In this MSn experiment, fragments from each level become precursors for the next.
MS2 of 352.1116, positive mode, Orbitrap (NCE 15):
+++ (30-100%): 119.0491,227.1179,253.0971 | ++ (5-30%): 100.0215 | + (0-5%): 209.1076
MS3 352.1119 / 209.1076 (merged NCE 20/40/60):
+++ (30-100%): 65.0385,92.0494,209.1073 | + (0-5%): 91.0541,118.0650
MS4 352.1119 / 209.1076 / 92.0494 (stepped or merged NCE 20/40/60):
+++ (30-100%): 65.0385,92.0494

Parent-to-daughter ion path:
C19H18N3O2S+, minus C5H5NO2S gives C14H13N2+, minus C8H7N gives C6H6N+
Adduct	[M+H]+
Formula	C19H17N3O2S
Smiles	Cc1ccccc1C(=O)Nc1ccccc1NC(=O)Nc1cccs1
